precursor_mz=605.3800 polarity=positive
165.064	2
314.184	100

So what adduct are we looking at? [2M+Na]+
Computed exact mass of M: 291.1947
Q: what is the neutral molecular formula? C16H25N3O2
Fragment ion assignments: 314.184 C16H25N3NaO2+
functional_groups: amide, urea, benzene ring
Structure, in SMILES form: CC(CCc1ccccc1)NC(=O)NCC(C)(C)C(N)=O
Which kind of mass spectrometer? Bruker timsTOF Pro 2
Energy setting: stepped 20/40/60 eV
CCS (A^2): 247.5
